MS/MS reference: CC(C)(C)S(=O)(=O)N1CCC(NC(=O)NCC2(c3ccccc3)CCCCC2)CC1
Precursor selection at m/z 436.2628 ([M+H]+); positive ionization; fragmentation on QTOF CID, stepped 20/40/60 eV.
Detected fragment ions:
# s > 30 %
84.081 [C5H10N+] 112.022 221.133 436.263 [C23H38N3O3S+]
# m 5–30 %
78.034 [C5H4N+] 80.050 [C5H6N+] 91.055 [C7H7+] 101.108 [C5H13N2+] 114.018 127.087 [C6H11N2O+] 129.049 130.033 [C5H8NOS+] 147.059 [C5H11N2OS+] 173.133 [C13H17+] 190.160 [C13H20N+] 233.165 [C14H21N2O+] 316.239 [C19H30N3O+]
# w ≤ 5 %
82.065 [C5H8N+] 100.022 [C4H6NS+] 344.179 [C19H26N3OS+]
CCS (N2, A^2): 198.5
